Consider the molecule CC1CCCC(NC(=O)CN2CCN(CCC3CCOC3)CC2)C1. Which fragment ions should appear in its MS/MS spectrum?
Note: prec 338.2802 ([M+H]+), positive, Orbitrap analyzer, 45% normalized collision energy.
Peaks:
big peaks (over 30%): 97.065	197.165. mid-size peaks (5 to 30%): 69.070	70.065	98.084	142.123	338.280. small peaks (up to 5%): 99.080	100.076	140.107	154.123	182.141.
